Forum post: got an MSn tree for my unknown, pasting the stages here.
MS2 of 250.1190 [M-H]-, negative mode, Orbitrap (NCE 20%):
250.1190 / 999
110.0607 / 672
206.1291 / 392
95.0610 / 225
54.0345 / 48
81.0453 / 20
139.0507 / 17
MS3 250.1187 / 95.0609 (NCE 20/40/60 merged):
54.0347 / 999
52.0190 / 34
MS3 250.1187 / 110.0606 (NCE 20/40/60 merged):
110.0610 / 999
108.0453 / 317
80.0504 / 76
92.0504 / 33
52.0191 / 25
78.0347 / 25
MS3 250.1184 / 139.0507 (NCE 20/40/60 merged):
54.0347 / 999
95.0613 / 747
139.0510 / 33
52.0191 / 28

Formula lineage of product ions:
C12H16N3O3-, minus C7H9NO3 gives C5H7N2-
C12H16N3O3-, minus C6H8N2O2 gives C6H8NO-
1. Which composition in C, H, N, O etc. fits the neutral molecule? C12H17N3O3
2. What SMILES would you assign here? C1CCC(C(=O)O)N(C(=O)c2cc(C)nn2C)C1
